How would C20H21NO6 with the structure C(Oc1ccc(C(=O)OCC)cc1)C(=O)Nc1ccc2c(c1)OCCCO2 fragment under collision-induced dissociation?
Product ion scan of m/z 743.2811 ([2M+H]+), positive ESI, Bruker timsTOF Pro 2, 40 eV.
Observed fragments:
strong (>30%): 372.146 [C20H22NO6+]
medium (5-30%): 178.087 [C10H12NO2+] 326.103 [C18H16NO5+] 179.070 [C10H11O3+]
weak (<5%): 105.070 [C8H9+]
